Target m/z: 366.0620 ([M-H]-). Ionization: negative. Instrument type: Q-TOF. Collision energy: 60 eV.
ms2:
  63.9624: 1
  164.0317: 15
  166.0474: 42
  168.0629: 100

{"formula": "C17H15F2NO4S", "name": "5-[(5,7-difluoro-1,2,3,4-tetrahydroquinolin-1-yl)sulfonyl]-2-methylbenzoic acid", "smiles": "Cc1ccc(S(=O)(=O)N2CCCc3c(F)cc(F)cc32)cc1C(=O)O"}
